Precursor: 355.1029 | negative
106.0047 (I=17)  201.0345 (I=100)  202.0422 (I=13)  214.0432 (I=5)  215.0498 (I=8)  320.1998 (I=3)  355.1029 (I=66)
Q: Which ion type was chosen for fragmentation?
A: [M-H]-
Q: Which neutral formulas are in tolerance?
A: C18H17FN4OS (-1.5 ppm), C16H24Cl2F2O2 (-5.5 ppm), C13H22F6S2 (+9.7 ppm); 105 CHNOPSFCl formulas within 10 ppm
Q: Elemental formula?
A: C18H17FN4OS
Q: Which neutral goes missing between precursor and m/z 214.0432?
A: C7H11NS
Q: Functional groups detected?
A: tertiary amine, nitrile, benzene ring, thiophene, aryl fluoride
Q: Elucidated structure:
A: CN(C)C(CNc1oc(-c2ccccc2F)nc1C#N)c1cccs1
Q: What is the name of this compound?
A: 5-{[2-(dimethylamino)-2-(thiophen-2-yl)ethyl]amino}-2-(2-fluorophenyl)-1,3-oxazole-4-carbonitrile
Q: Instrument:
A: Bruker timsTOF Pro 2
Q: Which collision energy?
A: 20/40/60 eV combined
Q: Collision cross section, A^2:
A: 188.7
